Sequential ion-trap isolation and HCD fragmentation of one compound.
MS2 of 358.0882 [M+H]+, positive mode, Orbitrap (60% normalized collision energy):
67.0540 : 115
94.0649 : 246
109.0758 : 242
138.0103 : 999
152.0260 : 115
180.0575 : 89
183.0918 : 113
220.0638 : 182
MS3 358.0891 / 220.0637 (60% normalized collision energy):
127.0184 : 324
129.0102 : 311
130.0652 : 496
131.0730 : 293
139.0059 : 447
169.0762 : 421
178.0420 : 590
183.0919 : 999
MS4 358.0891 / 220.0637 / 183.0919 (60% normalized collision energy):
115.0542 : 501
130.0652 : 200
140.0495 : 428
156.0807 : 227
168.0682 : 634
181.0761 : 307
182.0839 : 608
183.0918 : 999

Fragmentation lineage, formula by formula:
C17H17ClN5S+, minus C6H6N2S gives C11H11ClN3+
Formula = C17H16ClN5S
Name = 2-({[1-(2-chlorophenyl)-5-(propan-2-yl)-1H-pyrazol-4-yl]amino}methyl)-1,3-thiazole-4-carbonitrile
Smiles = CC(C)c1c(NCc2nc(C#N)cs2)cnn1-c1ccccc1Cl
